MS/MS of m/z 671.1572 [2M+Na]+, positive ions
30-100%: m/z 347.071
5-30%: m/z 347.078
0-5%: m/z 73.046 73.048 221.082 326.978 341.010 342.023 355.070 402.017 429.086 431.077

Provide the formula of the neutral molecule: C14H11F3N4O2. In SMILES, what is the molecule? COc1ccc(-c2nnc(Cn3ccc(C(F)(F)F)n3)o2)cc1. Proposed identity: 2-(4-methoxyphenyl)-5-{[3-(trifluoromethyl)-1H-pyrazol-1-yl]methyl}-1,3,4-oxadiazole. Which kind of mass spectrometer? Bruker timsTOF Pro 2. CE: 20/40/60 eV combined. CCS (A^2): 236.2.
